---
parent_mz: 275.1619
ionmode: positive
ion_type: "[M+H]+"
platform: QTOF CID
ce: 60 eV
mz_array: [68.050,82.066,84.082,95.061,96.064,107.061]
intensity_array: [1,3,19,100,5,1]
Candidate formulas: C13H18N6O (+1.5 ppm), C10H19FN6O2 (-2.7 ppm), C11H23N4O2P (-4.5 ppm), C7H20F2N6O3 (-6.8 ppm), C17H22O3 (-8.3 ppm); 14 CHNOPSFCl formulas within 10 ppm. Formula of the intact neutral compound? C13H18N6O. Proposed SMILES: Cn1cc(CC(=O)N2CCCC2Cn2ccnn2)cn1.
